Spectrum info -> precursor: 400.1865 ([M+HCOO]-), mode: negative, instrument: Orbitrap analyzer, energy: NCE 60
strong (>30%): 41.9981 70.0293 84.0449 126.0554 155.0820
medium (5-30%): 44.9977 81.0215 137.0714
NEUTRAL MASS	355.1896
PRECURSOR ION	C21H26N3O5-
FRAGMENTS	155.0820 C7H11N2O2-; 137.0714 C7H9N2O-; 126.0554 C6H8NO2-; 84.0449 C4H6NO-; 81.0215 C4H3NO-; 70.0293 C3H4NO-; 41.9981 CNO-
DIAGNOSTIC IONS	41.9981 = cyanate
FORMULA	C20H25N3O3
RDBE	10
GROUPS	amide; lactam; benzene ring
SMILES	CC1(C(=O)NC2CC(=O)N(C3CC3c3ccccc3)C2)CCC(=O)NC1
